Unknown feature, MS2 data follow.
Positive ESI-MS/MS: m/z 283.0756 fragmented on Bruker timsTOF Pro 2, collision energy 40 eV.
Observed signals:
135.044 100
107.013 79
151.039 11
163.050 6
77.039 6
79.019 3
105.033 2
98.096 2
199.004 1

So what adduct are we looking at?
[M+H]+
Molecular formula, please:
C12H14N2O4S
Translate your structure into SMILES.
CN(CCC#N)S(=O)(=O)c1ccc2c(c1)OCCO2
